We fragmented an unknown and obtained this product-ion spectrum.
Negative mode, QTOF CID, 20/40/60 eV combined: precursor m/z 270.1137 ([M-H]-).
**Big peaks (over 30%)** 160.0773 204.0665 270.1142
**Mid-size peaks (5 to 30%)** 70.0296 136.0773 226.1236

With [M-H]- as the ion type, we get M = 270.1137 + 1.0073 = 271.1210.
A 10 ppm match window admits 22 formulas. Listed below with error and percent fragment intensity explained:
C7H19FN5O3P +0.1 ppm, 100%
C16H17NO3 +0.5 ppm, 100%
C10H18N5O2P +4.3 ppm, 100%
C9H14FN7O2 +6.2 ppm, 100%
Candidate C16H17NO3 preferred (+0.5 ppm, RDBE 9); candidates such as C10H18N5O2P achieve the same coverage only with more heteroatom kinds.
Breaking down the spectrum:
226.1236 C15H16NO-, loss of carbon dioxide (CO2)
204.0665 C11H10NO3-, loss of C5H6
160.0773 C10H10NO-, loss of C6H6O2
136.0773 C8H10NO-, loss of C8H6O2
70.0296 C3H4NO-, loss of C13H12O2
Note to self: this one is C1(C(=O)NCc2cccc(C(=O)O)c2)CC2C=CC1C2, C16H17NO3.
